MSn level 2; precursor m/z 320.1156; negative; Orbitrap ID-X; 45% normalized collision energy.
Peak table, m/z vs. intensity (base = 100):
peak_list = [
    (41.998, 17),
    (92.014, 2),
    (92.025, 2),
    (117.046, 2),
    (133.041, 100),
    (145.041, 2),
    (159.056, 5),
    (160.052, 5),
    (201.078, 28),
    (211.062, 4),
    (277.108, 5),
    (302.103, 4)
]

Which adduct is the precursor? [M-H]-. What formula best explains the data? C17H15N5O2. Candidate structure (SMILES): NC(=O)c1ccccc1Nc1ccnc(Nc2cccc(O)c2)n1.
